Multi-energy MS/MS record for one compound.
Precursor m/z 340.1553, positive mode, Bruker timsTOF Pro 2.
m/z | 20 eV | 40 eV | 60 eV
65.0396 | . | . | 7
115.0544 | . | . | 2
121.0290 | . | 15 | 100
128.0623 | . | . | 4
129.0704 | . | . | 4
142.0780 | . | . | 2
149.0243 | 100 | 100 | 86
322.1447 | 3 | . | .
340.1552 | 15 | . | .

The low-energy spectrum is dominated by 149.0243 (C8H5O3+), the high-energy spectrum by 121.0290 (C7H5O2+).
Which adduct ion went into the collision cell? [M+H]+. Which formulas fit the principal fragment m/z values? 149.0243 C8H5O3+; 121.0290 C7H5O2+. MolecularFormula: C20H21NO4. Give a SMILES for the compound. N1(C(=O)c2ccc3c(c2)OCO3)CCC(c2ccccc2CO)CC1.
